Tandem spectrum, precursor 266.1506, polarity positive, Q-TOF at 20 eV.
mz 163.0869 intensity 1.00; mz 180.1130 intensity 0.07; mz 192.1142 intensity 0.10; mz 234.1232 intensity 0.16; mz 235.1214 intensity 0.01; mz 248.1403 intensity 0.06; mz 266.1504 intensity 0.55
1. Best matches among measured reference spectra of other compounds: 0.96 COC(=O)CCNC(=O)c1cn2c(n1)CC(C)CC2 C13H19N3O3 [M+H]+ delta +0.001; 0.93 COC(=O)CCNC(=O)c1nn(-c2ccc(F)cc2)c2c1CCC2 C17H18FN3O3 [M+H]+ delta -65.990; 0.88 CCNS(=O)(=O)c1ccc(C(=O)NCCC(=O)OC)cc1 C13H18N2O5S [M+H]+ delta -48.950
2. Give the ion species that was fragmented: [M+H]+
3. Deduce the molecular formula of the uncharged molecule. C13H19N3O3
4. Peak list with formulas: 248.1403 C13H18N3O2+, 234.1232 C12H16N3O2+, 192.1142 C10H14N3O+, 180.1130 C9H14N3O+, 163.0869 C9H11N2O+
5. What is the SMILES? COC(=O)CCNC(=O)c1cn2c(n1)CCC(C)C2
